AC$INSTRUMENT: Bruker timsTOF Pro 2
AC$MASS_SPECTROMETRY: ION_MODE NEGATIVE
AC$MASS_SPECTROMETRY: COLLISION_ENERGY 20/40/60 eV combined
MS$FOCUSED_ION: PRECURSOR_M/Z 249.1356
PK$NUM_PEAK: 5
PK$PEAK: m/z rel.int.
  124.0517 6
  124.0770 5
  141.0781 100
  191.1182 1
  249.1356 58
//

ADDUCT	[M-H]-
NEUTRAL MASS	250.1430
CANDIDATE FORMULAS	C12H18N4O2 (-0.4 ppm), C12H26OS2 (+1.5 ppm), C11H22O6 (+4.9 ppm), C9H19FN4O3 (-5.0 ppm), C10H23N2O3P (-7.0 ppm); 8 CHNOPSFCl formulas within 10 ppm
FORMULA	C12H18N4O2
PRECURSOR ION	C12H17N4O2-
FRAGMENTS	141.0781 C5H9N4O-; 124.0770 C7H10NO-; 124.0517 C5H6N3O-
SMILES	CC1CC2(C(=O)NCCCc3nc(=O)[nH][nH]3)CC12
